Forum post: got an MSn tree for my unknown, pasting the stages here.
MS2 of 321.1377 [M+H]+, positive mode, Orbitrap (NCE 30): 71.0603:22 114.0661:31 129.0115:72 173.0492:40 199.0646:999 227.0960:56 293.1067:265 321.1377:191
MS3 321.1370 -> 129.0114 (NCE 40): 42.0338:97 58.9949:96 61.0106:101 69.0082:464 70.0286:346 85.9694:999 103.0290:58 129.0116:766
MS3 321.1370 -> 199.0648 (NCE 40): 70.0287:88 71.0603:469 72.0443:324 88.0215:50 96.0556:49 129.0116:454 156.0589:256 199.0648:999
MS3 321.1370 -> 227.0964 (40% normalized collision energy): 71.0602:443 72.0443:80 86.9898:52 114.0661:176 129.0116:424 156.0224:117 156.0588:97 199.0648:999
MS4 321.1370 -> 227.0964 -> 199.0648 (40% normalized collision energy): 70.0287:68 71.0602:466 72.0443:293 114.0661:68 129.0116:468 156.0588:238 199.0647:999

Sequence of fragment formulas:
C15H21N4O2S+ -(C8H10O)-> C7H11N4OS+
C15H21N4O2S+ -(C6H6O)-> C9H15N4OS+ -(C2H4)-> C7H11N4OS+
Candidate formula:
C15H20N4O2S
Q: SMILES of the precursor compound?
CCOc1nc(SCCOc2ccccc2)nc(N(C)C)n1
